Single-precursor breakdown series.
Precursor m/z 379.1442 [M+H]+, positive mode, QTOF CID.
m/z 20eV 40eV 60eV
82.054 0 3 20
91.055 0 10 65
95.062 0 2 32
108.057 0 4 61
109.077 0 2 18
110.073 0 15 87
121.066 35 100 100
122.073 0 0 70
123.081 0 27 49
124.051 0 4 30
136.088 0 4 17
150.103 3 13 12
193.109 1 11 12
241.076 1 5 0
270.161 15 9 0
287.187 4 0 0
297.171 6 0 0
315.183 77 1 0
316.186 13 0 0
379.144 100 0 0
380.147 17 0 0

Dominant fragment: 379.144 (C17H23N4O4S+) at low energy, 121.066 (C8H9O+) at high energy.
Main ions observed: 193.109 C9H13N4O+, 150.103 C8H12N3+, 136.088 C7H10N3+, 124.051 C5H6N3O+, 123.081 C8H11O+, 122.073 C6H8N3+, 121.066 C8H9O+, 110.073 C5H8N3+
Empirical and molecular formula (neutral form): C17H22N4O4S
What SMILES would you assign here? COc1cccc(CS(=O)(=O)NC2CCCN(c3ccnn3C)C2=O)c1
